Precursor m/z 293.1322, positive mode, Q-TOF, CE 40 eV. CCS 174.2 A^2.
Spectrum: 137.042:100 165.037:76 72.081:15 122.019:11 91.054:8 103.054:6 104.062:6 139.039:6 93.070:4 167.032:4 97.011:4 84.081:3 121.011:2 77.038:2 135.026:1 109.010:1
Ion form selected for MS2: [M+H]+
Identify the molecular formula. C15H20N2O2S
SMILES: CSc1ccc(C)c(C(=O)NCC(=O)N2CCCC2)c1
